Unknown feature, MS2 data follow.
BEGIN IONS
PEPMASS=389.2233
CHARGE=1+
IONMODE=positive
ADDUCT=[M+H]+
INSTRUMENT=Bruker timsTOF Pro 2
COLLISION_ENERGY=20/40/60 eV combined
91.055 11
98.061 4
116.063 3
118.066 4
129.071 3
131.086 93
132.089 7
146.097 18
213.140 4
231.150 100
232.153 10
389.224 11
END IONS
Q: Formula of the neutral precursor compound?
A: C25H28N2O2
Q: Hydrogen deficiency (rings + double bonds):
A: 13
Q: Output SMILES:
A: CC1(C(=O)N2CC(CCN3CCCC3=O)c3ccccc32)CCc2ccccc21
